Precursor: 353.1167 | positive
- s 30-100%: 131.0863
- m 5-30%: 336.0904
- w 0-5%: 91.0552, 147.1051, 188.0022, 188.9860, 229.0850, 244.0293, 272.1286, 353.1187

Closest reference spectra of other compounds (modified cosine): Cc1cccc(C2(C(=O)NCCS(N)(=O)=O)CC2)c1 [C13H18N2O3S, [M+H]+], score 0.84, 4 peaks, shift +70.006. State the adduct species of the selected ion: [M+NH4]+. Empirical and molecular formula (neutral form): C16H17NO5S. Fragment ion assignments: 336.0904 C16H18NO5S+; 188.9860 C6H5O5S+; 188.0022 C6H6NO4S+; 131.0863 C10H11+; 91.0552 C7H7+. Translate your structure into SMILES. Cc1ccccc1C1(NS(=O)(=O)c2cc(C)c(C(=O)O)o2)CC1. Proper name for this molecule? 3-methyl-5-{[1-(2-methylphenyl)cyclopropyl]sulfamoyl}furan-2-carboxylic acid. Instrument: Bruker timsTOF Pro 2. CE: 20 eV. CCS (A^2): 175.1.
